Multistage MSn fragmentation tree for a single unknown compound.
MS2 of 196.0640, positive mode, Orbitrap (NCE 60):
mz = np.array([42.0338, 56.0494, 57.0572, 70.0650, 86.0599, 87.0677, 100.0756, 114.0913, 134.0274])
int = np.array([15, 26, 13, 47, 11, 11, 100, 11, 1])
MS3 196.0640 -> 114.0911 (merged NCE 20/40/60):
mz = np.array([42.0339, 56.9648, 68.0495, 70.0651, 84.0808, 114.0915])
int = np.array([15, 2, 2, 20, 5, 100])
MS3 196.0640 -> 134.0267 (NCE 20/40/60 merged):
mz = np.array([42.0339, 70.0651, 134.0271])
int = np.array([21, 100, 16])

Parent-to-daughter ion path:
C6H14NO4S+ -(H2O3S)-> C6H12NO+
C6H14NO4S+ -(C2H6O2)-> C4H8NO2S+
1. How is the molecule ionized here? [M+H]+
2. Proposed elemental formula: C6H13NO4S
3. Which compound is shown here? MES
4. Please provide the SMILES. OS(=O)(=O)CCN1CCOCC1
